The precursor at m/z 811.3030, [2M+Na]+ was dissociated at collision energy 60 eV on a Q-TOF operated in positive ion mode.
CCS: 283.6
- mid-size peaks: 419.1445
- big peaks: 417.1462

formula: C19H26N2O5S
